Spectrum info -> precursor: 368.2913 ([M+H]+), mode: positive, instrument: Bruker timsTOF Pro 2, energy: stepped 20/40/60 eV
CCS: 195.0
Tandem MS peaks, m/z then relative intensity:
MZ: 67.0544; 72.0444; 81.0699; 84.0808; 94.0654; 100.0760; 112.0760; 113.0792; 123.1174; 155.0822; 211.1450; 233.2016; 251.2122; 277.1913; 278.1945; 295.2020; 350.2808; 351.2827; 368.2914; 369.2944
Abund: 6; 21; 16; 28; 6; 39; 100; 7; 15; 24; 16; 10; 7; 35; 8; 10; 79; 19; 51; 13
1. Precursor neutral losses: H2O (water) to 350.2808
2. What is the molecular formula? C20H37N3O3
3. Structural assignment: C1CCC(C(C)(O)CNC(=O)C2CCN(C(=O)N(CC)CC)CC2)CC1
4. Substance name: N4-(2-cyclohexyl-2-hydroxypropyl)-N1,N1-diethylpiperidine-1,4-dicarboxamide
